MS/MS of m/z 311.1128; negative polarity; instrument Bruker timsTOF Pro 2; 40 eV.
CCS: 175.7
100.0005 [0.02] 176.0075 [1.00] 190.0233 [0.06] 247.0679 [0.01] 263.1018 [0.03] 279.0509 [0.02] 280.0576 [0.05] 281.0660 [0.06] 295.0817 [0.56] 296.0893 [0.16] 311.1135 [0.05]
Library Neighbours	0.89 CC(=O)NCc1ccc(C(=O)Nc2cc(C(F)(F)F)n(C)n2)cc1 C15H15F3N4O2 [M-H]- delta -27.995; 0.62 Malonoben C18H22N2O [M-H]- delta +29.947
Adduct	[M-H]-
Neutral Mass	312.1198
Formula	C14H15F3N4O
Fragments	296.0893 C13H11F3N4O-; 295.0817 C13H10F3N4O-; 281.0660 C12H8F3N4O-; 190.0233 C6H3F3N3O-; 176.0075 C5HF3N3O-
Smiles	CN(C)c1cccc(C(=O)Nc2cc(C(F)(F)F)n(C)n2)c1
